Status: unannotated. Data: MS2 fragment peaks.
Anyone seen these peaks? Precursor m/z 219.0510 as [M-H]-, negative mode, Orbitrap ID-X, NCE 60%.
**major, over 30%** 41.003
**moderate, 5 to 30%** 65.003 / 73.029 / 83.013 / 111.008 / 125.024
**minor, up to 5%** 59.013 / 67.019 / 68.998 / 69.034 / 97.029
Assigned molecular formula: C8H12O7. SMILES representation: COC(=O)CC(O)(CC(=O)O)C(=O)OC. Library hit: dimethyl.
